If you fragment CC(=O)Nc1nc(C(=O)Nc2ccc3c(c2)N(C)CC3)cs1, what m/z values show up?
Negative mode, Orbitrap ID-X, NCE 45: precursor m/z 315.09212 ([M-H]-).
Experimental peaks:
strong (>30%): 57.97511
medium (5-30%): 40.01880 [C2H2N-] 65.01382 83.02440 99.00180 [C3H3N2S-] 107.02451 141.01219 [C5H5N2OS-]
weak (<5%): 71.99084
